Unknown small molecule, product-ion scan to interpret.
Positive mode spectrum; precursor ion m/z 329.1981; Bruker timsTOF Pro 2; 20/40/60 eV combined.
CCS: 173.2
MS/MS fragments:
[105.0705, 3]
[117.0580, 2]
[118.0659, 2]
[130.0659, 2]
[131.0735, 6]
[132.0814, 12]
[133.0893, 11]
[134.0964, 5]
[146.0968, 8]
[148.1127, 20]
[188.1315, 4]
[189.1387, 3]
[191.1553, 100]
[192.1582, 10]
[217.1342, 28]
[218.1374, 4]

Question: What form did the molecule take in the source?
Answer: [M+H]+
Question: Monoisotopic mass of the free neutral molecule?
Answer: 328.1899
Question: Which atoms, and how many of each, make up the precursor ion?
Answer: C18H25N4O2+
Question: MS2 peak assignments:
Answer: 217.1342 C13H17N2O+; 191.1553 C12H19N2+; 188.1315 C12H16N2+; 148.1127 C10H14N+; 146.0968 C10H12N+; 133.0893 C9H11N+; 132.0814 C9H10N+; 131.0735 C9H9N+
Question: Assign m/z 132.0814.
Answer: C9H10N+
Question: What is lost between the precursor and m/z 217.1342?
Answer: C5H8N2O
Question: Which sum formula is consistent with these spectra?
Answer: C18H24N4O2
Question: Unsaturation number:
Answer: 9
Question: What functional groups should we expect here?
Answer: aniline nitrogen; urea; benzene ring; piperazine
Question: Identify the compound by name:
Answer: 4-(2,3-dimethylphenyl)-N-[(5-methyl-1,2-oxazol-3-yl)methyl]piperazine-1-carboxamide
Question: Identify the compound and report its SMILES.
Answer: Cc1cc(CNC(=O)N2CCN(c3cccc(C)c3C)CC2)no1
